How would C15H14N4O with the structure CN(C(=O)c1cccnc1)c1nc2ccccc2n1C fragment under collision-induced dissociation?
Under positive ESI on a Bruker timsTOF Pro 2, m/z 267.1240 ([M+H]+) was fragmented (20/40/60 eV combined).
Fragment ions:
78.034;0.27 | 106.029;0.15 | 119.061;1.00 | 160.088;0.02 | 236.082;0.06 | 267.124;0.27
